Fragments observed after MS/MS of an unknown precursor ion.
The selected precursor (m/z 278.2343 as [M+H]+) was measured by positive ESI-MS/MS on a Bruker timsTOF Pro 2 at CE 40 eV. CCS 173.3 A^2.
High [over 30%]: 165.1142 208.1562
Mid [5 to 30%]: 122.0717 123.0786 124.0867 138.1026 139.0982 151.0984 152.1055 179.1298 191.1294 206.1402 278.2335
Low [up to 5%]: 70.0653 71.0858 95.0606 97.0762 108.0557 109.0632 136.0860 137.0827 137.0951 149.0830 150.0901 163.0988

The [M+H]+ assignment implies a neutral mass of 278.2343 - 1.0073 = 277.2270 Da.
Against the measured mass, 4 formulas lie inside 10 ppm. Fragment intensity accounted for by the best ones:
C15H27N5 +1.4 ppm, 100%
C12H28FN5O -2.8 ppm, 3%
C14H31NO4 +6.2 ppm, 31%
We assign C15H27N5, which fits the MS/MS peaks best (+1.4 ppm; RDBE = 5).
Main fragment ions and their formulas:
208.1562 C10H18N5+, loss of C5H10
179.1298 C9H15N4+, loss of C6H13N
165.1142 C8H13N4+, loss of C7H15N
152.1055 C7H12N4+, loss of C8H16N
151.0984 C7H11N4+, loss of C8H17N
139.0982 C6H11N4+, loss of C9H17N
124.0867 C6H10N3+, loss of C9H18N2
123.0786 C6H9N3+, loss of C9H19N2
122.0717 C6H8N3+, loss of C9H20N2
Annotated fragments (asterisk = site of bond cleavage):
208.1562 *N1CCN(c2ccnc(N(C)C)n2)CC1
139.0982 *N(*)c1ccnc(N(C)C)n1
124.0867 *c1ccnc(N(C)C)n1
123.0786 *c1ccnc(N(C)C)n1
Annotation: CCC(C)(C)N1CCN(c2ccnc(N(C)C)n2)CC1, C15H27N5
